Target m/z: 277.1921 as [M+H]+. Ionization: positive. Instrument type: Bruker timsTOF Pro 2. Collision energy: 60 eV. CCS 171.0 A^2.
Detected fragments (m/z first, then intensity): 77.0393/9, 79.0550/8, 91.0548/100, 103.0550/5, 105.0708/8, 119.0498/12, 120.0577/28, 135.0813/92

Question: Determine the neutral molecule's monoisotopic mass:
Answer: 276.1838
Question: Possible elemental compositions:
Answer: C9H24N8S (+1.3 ppm), C14H29O3P (-2.2 ppm), C16H24N2O2 (+3.8 ppm), C11H25ClN6 (+6.9 ppm), C13H28N2O2S (-8.4 ppm); 9 CHNOPSFCl formulas within 10 ppm
Question: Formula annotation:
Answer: C16H24N2O2
Question: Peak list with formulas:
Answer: 135.0813 C9H11O+, 120.0577 C8H8O+, 119.0498 C8H7O+, 91.0548 C7H7+, 77.0393 C6H5+
Question: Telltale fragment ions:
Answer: 91.0548 = benzyl/tropylium, 77.0393 = phenyl
Question: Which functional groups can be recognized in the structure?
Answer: amide, methoxy, primary amine, benzene ring
Question: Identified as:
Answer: 2-amino-N-[(4-methoxy-3-methylphenyl)methyl]-N-methylcyclopentane-1-carboxamide
Question: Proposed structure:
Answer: O=C(C1CCCC1N)N(C)Cc1ccc(OC)c(C)c1
